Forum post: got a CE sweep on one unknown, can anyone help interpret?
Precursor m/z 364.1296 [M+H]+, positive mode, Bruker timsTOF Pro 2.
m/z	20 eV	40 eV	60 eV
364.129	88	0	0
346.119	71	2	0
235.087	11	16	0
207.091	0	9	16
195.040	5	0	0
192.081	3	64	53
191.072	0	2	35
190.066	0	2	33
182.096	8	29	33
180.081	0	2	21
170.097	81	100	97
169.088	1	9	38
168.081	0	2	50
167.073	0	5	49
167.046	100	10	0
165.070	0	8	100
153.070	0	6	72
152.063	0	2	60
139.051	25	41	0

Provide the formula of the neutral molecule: C20H17N3O4
Identify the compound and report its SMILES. O=C(CN1C(=O)C(=O)N(C2CC2)C1=O)Nc1ccccc1-c1ccccc1
